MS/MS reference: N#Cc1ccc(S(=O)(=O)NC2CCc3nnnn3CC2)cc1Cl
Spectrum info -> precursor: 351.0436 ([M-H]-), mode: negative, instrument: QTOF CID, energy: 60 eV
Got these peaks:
strong (>30%): 115.0298 135.9960 [C7H3ClN-] 151.0068 151.9905
medium (5-30%): 88.0202 116.0133 141.0462 150.0108 176.0028 177.0231
weak (<5%): 154.0532 199.9570 [C7H3ClNO2S-]
